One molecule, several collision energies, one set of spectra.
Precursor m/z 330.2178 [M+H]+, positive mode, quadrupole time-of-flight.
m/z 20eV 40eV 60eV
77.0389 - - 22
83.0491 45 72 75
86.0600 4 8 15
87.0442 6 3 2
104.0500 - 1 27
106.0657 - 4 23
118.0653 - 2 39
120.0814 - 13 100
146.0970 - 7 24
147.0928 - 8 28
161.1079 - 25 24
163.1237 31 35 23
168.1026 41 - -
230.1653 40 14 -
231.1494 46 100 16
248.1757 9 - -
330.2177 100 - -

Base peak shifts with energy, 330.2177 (C19H28N3O2+) first, then 120.0814 (C8H10N+) at the top of the ramp.
For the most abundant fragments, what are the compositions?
231.1494 C14H19N2O+, 230.1653 C14H20N3+, 168.1026 C9H14NO2+, 163.1237 C10H15N2+, 161.1079 C10H13N2+, 147.0928 C9H11N2+, 146.0970 C10H12N+, 120.0814 C8H10N+
From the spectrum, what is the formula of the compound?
C19H27N3O2
Assigned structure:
CC1CC1C(=O)NCCCC(=O)N1CCN(c2ccccc2)CC1
